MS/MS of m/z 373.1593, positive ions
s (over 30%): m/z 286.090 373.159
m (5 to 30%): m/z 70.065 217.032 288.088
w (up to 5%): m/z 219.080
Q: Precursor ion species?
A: [M+H]+
Q: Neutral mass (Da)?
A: 372.1508
Q: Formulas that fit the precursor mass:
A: C20H24N2O3S (+3.4 ppm), C12H28N4O5S2 (+5.1 ppm), C21H17FN6 (+5.8 ppm), C11H26Cl2N8O2 (-9.5 ppm); 92 CHNOPSFCl formulas within 10 ppm
Q: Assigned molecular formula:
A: C20H24N2O3S
Q: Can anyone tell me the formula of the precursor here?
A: C20H25N2O3S+
Q: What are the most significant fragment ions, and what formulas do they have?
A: 286.090 C16H16NO2S+, 217.032 C12H9O2S+, 70.065 C4H8N+
Q: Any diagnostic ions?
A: 70.065 = pyrrolinium (proline/pyrrolidine immonium)
Q: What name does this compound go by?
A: 1-{[1,1'-biphenyl]-2-sulfonyl}-N-propylpyrrolidine-2-carboxamide
Q: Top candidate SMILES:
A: CCCNC(=O)C1CCCN1S(=O)(=O)c1ccccc1-c1ccccc1
Q: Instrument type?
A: Bruker timsTOF Pro 2
Q: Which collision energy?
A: 20 eV
Q: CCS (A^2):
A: 180.9
